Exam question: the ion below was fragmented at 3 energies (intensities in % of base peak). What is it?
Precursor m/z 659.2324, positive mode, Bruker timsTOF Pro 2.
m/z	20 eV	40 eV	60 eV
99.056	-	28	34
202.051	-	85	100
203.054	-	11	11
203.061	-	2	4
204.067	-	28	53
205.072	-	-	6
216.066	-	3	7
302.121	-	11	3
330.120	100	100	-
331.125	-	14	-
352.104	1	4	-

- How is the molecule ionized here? [2M+H]+
- Which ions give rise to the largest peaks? 330.120 C15H16N5O4+; 99.056 C4H7N2O+
- Formula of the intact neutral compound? C15H15N5O4
- Structure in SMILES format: c1cc(-n2cc(C(=O)N3CCNC(=O)C3)nn2)cc2c1OCCO2
- Name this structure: 4-[1-(2,3-dihydro-1,4-benzodioxin-6-yl)-1H-1,2,3-triazole-4-carbonyl]piperazin-2-one
